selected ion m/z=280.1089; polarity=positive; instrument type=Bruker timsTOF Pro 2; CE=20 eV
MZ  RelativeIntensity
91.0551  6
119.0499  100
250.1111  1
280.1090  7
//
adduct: [M+H]+
formula: C16H13N3O2
fragments: 119.0499 C8H7O+; 91.0551 C7H7+
smiles: Cc1ccccc1C(=O)Nc1nonc1-c1ccccc1
name: 2-methyl-N-(4-phenyl-1,2,5-oxadiazol-3-yl)benzamide
